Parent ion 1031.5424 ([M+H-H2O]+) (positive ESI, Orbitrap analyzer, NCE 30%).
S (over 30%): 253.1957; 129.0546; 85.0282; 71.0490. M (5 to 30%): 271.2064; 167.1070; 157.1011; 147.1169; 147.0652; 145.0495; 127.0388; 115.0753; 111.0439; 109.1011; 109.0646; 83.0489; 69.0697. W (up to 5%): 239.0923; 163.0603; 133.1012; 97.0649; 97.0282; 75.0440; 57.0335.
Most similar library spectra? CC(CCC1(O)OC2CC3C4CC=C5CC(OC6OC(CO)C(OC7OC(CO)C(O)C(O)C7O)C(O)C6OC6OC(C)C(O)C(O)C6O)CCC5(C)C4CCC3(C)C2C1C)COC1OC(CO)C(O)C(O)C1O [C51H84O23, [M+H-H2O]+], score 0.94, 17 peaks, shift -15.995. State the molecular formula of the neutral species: C51H84O22. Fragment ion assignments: 129.0546 C6H9O3+, 111.0439 C6H7O2+, 85.0282 C4H5O2+, 71.0490 C4H7O+, 69.0697 C5H9+. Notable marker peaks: 69.0697 = prenyl cation. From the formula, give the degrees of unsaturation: 10. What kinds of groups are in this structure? alcohol; glycoside; steroid-type tetracycle. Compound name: Protodioscin. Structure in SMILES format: CC(CCC1(O)OC2CC3C4CC=C5CC(OC6OC(CO)C(OC7OC(C)C(O)C(O)C7O)C(O)C6OC6OC(C)C(O)C(O)C6O)CCC5(C)C4CCC3(C)C2C1C)COC1OC(CO)C(O)C(O)C1O.
